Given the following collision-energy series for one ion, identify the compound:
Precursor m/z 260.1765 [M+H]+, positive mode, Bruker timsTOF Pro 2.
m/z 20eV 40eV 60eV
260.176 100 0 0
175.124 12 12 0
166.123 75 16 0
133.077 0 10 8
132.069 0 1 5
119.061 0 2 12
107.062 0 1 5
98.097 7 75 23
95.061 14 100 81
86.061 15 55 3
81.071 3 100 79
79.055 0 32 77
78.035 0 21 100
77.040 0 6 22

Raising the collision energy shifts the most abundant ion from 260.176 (C15H22N3O+) to 78.035 (C5H4N+).
- Which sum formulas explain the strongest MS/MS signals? 175.124 C11H15N2+; 166.123 C10H16NO+; 119.061 C7H7N2+; 98.097 C6H12N+; 95.061 C5H7N2+; 86.061 C4H8NO+; 81.071 C6H9+; 79.055 C6H7+
- Which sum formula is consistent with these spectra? C15H21N3O
- Predicted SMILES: c1ccc(NC2CCC(NC(=O)C3CC3)CC2)nc1
